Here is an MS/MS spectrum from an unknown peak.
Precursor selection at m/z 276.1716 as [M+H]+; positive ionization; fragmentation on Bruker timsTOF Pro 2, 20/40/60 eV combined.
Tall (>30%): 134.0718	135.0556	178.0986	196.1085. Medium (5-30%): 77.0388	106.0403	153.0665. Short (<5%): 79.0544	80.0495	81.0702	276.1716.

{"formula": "C15H21N3O2", "smiles": "O=C(c1n[nH]c2c1CCC2)N1CCOCC12CCCC2", "name": "6-{1H,4H,5H,6H-cyclopenta[c]pyrazole-3-carbonyl}-9-oxa-6-azaspiro[4.5]decane"}
